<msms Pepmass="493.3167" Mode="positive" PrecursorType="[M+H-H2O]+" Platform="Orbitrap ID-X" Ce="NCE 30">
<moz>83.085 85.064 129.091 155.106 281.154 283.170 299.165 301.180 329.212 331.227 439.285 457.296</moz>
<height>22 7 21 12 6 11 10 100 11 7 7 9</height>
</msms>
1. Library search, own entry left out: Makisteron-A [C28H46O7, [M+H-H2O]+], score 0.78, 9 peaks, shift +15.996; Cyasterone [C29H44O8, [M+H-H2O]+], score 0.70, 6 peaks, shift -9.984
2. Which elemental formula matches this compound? C28H46O8
3. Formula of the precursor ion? C28H45O7+
4. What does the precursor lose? H4O2 (two waters) to 457.296
5. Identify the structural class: Bile acids, alcohols and derivatives
6. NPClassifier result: Terpenoids > Steroids > Ecdysteroids
7. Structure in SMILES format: CC(CC(O)C(C)(O)C1CCC2(O)C3=CC(=O)C4CC(O)C(O)CC4(C)C3CCC12C)C(C)(O)CO
8. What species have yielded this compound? Chenopodium quinoa
